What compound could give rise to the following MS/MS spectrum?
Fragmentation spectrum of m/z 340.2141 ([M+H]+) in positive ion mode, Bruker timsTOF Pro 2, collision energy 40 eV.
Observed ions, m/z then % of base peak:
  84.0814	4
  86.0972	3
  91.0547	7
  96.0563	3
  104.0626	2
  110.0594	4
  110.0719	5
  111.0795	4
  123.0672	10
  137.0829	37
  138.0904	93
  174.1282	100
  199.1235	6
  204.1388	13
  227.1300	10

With [M+H]+ as the ion type, we get M = 340.2141 - 1.0073 = 339.2068.
A 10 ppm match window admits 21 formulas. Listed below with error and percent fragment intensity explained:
C16H26FN5O2 -0.7 ppm, 95%
C17H30N3O2P -2.2 ppm, 98%
C19H25N5O +2.7 ppm, 100%
C18H30ClN3O -2.7 ppm, 98%
C18H29NO5 +6.6 ppm, 98%
Second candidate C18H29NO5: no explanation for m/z 199.1235. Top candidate C19H25N5O: C13H15N2+.
Assigned: C19H25N5O; ppm error +2.7; rings + double bonds 10.
With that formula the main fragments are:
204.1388 C13H18NO+, loss of C6H8N4
174.1282 C12H16N+, loss of C7H10N4O
138.0904 C8H12NO+, loss of C11H14N4
137.0829 C6H9N4+, loss of C13H17NO
123.0672 C5H7N4+, loss of C14H19NO
Cleavage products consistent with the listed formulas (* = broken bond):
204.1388 *C(C(=O)N1CCCCC1)c1ccccc1
137.0829 *N1CCn2c(C)nnc2C1
123.0672 *c1nnc2n1CCN(*)C2
It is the C19H25N5O compound drawn as n1nc2n(c1C)CCN(C(C(=O)N1CCCCC1)c1ccccc1)C2.
